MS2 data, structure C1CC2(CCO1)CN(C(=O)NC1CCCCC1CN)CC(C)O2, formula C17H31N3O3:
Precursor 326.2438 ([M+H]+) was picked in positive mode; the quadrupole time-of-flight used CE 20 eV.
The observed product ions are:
| m/z | rel. int. | ion |
|---|---|---|
| 112.1126 | 3 | C7H14N+ |
| 155.1186 | 76 | C8H15N2O+ |
| 172.1339 | 100 | C9H18NO2+ |
| 309.2175 | 9 | C17H29N2O3+ |
| 326.2447 | 76 | C17H32N3O3+ |
